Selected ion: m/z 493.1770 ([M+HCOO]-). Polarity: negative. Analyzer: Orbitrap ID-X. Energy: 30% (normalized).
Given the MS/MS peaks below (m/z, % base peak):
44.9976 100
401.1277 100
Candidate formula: C21H28N4O5S. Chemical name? ETHYL N-({1-[4-METHYL-5-(4-METHYLPHENYL)-1,1-DIOXIDO-3-ISOTHIAZOLYL]-4-PIPERIDINYL}CARBAMOYL)GLYCINATE. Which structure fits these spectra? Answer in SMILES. CCOC(=O)CNC(=O)NC1CCN(C2=NS(=O)(=O)C(c3ccc(C)cc3)=C2C)CC1.
